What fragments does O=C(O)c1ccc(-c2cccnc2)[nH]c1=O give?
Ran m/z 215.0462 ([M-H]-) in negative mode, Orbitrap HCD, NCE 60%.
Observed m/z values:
w [up to 5%]: 41.003 67.018 103.030 116.050 117.045 144.045 | m [5 to 30%]: 50.003 92.014 [C5H2NO-] 143.061 [C9H7N2-] | s [over 30%]: 41.998 [CNO-] 102.035 171.056 [C10H7N2O-]
